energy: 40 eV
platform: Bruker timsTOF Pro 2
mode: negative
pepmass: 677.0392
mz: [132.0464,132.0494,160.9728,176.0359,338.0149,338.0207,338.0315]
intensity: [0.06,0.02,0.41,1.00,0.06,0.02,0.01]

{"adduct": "[2M-H]-", "formula": "C14H13NO5S2", "groups": "carboxylic acid; amide; sulfone; benzene ring; thiophene", "smiles": "CS(=O)(=O)c1ccsc1C(=O)NCc1cccc(C(=O)O)c1"}
